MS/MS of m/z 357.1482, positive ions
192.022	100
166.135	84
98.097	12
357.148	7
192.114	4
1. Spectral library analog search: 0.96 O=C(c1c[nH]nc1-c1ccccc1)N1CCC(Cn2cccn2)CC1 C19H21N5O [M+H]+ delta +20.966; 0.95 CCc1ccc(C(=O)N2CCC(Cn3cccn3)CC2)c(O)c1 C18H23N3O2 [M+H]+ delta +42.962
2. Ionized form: [M+H]+
3. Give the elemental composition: C19H21ClN4O
4. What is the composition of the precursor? C19H22ClN4O+
5. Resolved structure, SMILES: [nH]1c(C)c(C(=O)N2CCC(Cn3cccn3)CC2)c2cc(Cl)ccc12
6. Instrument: Bruker timsTOF Pro 2
7. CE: 20 eV
8. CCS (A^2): 182.9
